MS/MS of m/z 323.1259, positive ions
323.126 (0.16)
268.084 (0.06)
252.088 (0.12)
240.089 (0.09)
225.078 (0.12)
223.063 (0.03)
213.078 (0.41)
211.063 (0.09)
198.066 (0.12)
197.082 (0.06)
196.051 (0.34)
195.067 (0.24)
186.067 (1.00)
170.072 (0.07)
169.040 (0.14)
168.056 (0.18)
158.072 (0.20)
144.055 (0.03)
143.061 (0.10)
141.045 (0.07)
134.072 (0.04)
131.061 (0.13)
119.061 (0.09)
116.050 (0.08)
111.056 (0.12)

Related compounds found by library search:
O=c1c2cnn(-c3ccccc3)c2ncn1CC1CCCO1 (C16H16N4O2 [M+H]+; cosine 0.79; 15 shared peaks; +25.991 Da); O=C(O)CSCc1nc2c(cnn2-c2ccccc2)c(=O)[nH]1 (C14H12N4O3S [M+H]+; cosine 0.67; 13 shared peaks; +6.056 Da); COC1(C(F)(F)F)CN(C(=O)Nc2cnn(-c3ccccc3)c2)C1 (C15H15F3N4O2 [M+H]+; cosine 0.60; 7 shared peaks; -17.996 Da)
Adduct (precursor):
[M+H]+
Formula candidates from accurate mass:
C16H14N6O2 (+2.5 ppm), C18H20F2OS (-5.2 ppm), C8H19ClN10S (-5.3 ppm), C13H20F2N2O3S (+7.3 ppm); 62 CHNOPSFCl formulas within 10 ppm
Which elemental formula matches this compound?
C16H14N6O2
Which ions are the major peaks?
213.078 C11H9N4O+; 196.051 C11H6N3O+; 195.067 C11H7N4+
Give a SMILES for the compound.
n1cc2c(=O)n(Cc3noc(CC)n3)cnc2n1-c1ccccc1
MS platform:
Bruker timsTOF Pro 2
Which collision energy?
40 eV
CCS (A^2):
179.9
